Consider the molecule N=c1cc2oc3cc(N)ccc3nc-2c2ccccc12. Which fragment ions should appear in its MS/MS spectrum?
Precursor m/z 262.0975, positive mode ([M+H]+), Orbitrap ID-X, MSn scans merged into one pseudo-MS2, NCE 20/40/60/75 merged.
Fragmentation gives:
strong, over 30% | 262.0976
medium, 5 to 30% | 106.0651, 140.0495, 163.0542, 188.0495, 190.0652, 245.0711
weak, up to 5% | 164.0494
